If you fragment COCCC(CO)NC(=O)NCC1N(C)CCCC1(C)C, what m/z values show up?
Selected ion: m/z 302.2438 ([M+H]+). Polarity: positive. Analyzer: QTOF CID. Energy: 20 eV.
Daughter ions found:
183.150 100
302.244 73
157.170 20
140.144 6
